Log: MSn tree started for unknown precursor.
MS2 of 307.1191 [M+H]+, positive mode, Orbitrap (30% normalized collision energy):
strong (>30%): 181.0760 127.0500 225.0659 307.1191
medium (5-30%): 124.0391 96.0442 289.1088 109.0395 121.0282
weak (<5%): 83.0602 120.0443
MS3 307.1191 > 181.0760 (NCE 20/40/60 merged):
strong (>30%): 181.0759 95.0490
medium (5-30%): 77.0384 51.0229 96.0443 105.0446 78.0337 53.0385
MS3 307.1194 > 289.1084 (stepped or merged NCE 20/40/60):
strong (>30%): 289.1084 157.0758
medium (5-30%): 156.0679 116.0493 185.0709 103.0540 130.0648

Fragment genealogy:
C17H15N4O2+ -(C5H6N2O2)-> C12H9N2+
C17H15N4O2+ -(H2O)-> C17H13N4O+
formula: C17H14N4O2
smiles: Cn1ccnc1C(=O)c1ccc(NC(=O)c2ccccn2)cc1
